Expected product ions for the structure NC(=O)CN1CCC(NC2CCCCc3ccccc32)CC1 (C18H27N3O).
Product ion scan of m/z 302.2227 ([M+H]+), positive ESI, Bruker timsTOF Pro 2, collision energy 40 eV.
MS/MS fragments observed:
MAJOR (above 30% of base peak): 145.102, 117.070 | MODERATE (5-30%): 96.081, 91.055, 141.102, 130.078, 105.070, 143.086 | MINOR (below 5%): 84.081, 87.056, 115.055, 116.062, 158.129, 129.070
